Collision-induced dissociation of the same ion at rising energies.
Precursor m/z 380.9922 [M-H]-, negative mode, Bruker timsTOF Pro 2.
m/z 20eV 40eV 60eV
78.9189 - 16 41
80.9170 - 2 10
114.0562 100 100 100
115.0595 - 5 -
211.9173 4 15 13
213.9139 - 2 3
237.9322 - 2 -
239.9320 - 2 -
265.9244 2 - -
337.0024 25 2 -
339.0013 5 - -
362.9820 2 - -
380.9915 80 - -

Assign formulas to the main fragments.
337.0024 C14H14BrN2OS-, 211.9173 C7H3BrNS-, 114.0562 C5H8NO2-, 78.9189 Br-
Which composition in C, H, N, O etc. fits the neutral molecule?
C15H15BrN2O3S
Structure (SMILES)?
O=C(O)C1CCCN1C(=O)CCc1nc2cc(Br)ccc2s1
